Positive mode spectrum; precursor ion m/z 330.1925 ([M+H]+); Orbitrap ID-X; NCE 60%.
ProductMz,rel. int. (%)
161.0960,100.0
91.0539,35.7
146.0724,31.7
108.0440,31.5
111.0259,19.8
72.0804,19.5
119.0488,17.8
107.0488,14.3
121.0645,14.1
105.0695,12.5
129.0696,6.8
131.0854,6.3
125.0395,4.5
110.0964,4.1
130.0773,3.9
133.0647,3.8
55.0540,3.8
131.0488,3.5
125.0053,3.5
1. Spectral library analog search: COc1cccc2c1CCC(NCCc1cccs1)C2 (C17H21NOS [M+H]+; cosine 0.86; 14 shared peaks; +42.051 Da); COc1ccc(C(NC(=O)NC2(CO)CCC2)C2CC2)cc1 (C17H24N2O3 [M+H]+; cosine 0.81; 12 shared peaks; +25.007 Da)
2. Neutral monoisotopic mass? 329.1852
3. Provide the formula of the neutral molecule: C17H23N5O2
4. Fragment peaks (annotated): 110.0964 C7H12N+, 108.0440 C6H6NO+, 107.0488 C7H7O+, 72.0804 C4H10N+, 55.0540 C4H7+
5. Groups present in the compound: imide, urea, piperidine, pyrimidine
6. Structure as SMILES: CCc1cnc(N2CCC(N3CC(=O)N(C4CC4)C3=O)CC2)nc1
